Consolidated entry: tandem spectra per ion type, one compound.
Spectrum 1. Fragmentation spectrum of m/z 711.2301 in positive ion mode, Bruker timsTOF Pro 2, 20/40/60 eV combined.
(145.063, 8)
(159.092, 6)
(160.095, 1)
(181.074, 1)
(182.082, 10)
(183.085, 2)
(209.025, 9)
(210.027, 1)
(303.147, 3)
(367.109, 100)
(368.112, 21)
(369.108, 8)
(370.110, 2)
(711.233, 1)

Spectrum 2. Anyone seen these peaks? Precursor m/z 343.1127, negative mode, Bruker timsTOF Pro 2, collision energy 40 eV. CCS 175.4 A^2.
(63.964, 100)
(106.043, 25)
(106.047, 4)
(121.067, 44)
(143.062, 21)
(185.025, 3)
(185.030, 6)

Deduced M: 344.1204 from 711.2301 as [2M+Na]+, 344.1200 from 343.1127 as [M-H]-.
Elemental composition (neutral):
C18H20N2O3S
Which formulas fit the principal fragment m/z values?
from the [2M+Na]+ precursor, 367.109 C18H20N2NaO3S+, 209.025 C8H10NaO3S+, 145.063 C8H10NaO+
Proposed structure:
CCN(c1ccc2[nH]ccc2c1)S(=O)(=O)Cc1cccc(OC)c1
Name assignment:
N-ethyl-N-(1H-indol-5-yl)-1-(3-methoxyphenyl)methanesulfonamide
